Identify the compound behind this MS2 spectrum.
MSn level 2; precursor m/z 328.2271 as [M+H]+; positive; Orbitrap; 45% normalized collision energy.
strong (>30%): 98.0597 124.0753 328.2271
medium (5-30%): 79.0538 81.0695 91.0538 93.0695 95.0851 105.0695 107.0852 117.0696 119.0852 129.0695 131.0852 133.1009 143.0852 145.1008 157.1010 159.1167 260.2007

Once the [M+H]+ adduct is accounted for, M = 328.2271 - 1.0073 = 327.2198 Da.
Tolerance 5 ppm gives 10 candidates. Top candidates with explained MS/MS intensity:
C21H29NO2 0.0 ppm, 100%
C14H29N7S -2.1 ppm, 49%
C18H30FNO3 -3.5 ppm, 70%
C14H26FN7O +4.7 ppm, 91%
Formula C21H29NO2 matches the most product ion signal (0.0 ppm, 8 rings plus double bonds).
What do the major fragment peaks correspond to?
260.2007 C17H26NO+, loss of C4H4O
145.1008 C11H13+, loss of C10H17NO2
131.0852 C10H11+, loss of C11H19NO2
124.0753 C7H10NO+, loss of C14H20O
119.0852 C9H11+, loss of C12H19NO2
105.0695 C8H9+, loss of C13H21NO2
98.0597 C5H8NO+, loss of C16H22O
93.0695 C7H9+, loss of C14H21NO2
91.0538 C7H7+, loss of C14H23NO2
Substructure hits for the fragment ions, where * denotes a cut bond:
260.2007 *CC1C2CCC3=CC(=NO)CCC3C2CCC1(*)CC
124.0753 *CC1=CC(=NO)CCC1*
Answer: Norelgestromin; C21H29NO2; C#CC1(O)CCC2C3CCC4=CC(=NO)CCC4C3CCC21CC
